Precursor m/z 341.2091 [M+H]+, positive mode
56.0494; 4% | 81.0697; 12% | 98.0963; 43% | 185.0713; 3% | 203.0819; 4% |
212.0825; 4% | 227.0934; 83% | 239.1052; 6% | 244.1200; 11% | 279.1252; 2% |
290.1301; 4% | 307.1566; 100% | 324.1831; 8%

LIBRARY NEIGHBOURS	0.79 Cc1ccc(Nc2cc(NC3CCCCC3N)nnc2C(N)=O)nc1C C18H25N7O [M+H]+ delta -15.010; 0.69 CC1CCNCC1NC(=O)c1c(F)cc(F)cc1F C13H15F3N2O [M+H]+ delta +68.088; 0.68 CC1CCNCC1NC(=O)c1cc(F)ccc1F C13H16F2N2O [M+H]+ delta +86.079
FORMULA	C18H24N6O
PRECURSOR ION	C18H25N6O+
FRAGMENTS	324.1831 C18H22N5O+, 307.1566 C18H19N4O+, 244.1200 C12H14N5O+, 239.1052 C12H11N6+, 227.0934 C12H11N4O+, 203.0819 C9H9N5O+, 98.0963 C6H12N+, 81.0697 C6H9+
CLASS	Pyrimidines and pyrimidine derivatives
GROUPS	amide; primary amine; aniline nitrogen; benzene ring; pyrimidine
SMILES	Cc1cccc(Nc2nc(NC3CCCCC3N)ncc2C(N)=O)c1
INSTRUMENT	Orbitrap ID-X
COLLISION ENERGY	45% (normalized)
